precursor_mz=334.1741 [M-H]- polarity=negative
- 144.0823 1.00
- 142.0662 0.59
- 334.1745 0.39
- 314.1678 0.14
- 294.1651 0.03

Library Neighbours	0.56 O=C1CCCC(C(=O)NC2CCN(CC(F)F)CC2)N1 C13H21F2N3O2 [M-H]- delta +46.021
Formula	C18H23F2N3O
Fragments	314.1678 C18H21FN3O-; 144.0823 C10H10N-; 142.0662 C10H8N-
Neutral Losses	FH (hydrogen fluoride) to 314.1678
Groups	amide; tertiary amine; benzene ring; indole; piperidine
Smiles	Cc1ccc2c(CC(=O)NC3CCN(CC(F)F)CC3)c[nH]c2c1
Name	N-[1-(2,2-difluoroethyl)piperidin-4-yl]-2-(6-methyl-1H-indol-3-yl)acetamide
Instrument	Bruker timsTOF Pro 2
Collision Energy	40 eV
Ccs	175.1
